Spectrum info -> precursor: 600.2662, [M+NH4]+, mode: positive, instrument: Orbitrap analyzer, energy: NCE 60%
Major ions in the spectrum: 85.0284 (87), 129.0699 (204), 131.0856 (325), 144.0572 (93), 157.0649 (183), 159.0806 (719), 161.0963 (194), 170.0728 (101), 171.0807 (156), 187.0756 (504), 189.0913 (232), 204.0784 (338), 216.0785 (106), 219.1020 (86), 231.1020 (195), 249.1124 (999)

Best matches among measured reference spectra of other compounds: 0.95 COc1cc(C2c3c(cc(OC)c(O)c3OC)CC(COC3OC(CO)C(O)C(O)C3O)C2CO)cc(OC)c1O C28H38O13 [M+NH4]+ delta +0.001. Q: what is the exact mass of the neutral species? 582.2312. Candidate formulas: C24H37F3N4O7S (-1.9 ppm), C28H38O13 (+1.9 ppm), C29H36FN6O2PS (-3.2 ppm), C23H38F4O12 (+4.2 ppm); 292 CHNOPSFCl formulas within 5 ppm. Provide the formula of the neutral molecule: C28H38O13. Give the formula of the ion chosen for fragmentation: C28H42NO13+. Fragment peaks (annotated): 249.1124 C14H17O4+; 231.1020 C14H15O3+; 216.0785 C13H12O3+; 204.0784 C12H12O3+; 189.0913 C12H13O2+; 187.0756 C12H11O2+; 159.0806 C11H11O+; 157.0649 C11H9O+. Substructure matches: phenol; alcohol; methoxy; glycoside; benzene ring. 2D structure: COc1cc(C2c3cc(OC)c(OC4OC(CO)C(O)C(O)C4O)c(OC)c3CC(CO)C2CO)cc(OC)c1O.
